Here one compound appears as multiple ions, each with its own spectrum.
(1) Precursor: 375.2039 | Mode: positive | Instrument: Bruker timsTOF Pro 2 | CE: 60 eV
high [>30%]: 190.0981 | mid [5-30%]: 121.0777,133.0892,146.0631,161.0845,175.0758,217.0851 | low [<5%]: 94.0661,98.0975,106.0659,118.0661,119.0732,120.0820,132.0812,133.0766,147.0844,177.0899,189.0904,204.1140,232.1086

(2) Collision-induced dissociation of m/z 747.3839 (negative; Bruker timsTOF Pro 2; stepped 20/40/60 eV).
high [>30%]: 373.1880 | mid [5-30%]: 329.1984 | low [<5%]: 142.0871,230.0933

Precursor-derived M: 374.1966 from 375.2039 as [M+H]+, 374.1956 from 747.3839 as [2M-H]-.
{"formula": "C19H26N4O4", "fragments": "from the [M+H]+ precursor, 204.1140 C11H14N3O+, 190.0981 C10H12N3O+, 133.0892 C9H11N+, 120.0820 C8H10N+, 118.0661 C8H8N+", "smiles": "n1(C)[nH]c(=O)c2c(C)c(CCC(=O)N3CCCC(C(=O)O)C3C)c(C)nc21"}
